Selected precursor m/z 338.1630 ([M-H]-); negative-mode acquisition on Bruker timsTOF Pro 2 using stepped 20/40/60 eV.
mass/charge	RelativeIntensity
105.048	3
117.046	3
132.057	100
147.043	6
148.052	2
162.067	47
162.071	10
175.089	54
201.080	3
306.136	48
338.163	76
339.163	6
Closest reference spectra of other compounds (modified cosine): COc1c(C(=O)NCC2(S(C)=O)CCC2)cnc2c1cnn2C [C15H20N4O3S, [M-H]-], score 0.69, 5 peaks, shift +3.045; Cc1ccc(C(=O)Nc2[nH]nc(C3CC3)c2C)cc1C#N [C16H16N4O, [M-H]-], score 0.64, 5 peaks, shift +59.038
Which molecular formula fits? C18H21N5O2
Note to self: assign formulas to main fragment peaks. 306.136 C17H16N5O-, 175.089 C10H11N2O-, 132.057 C7H6N3-
Detected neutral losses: CH4O (methanol) to 306.136
Anyone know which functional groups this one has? amide, methoxy, aniline nitrogen, benzene ring, pyridine, pyrazole
Enter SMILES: COc1c(C(=O)NC(C)CNc2ccccc2)cnc2c1cnn2C
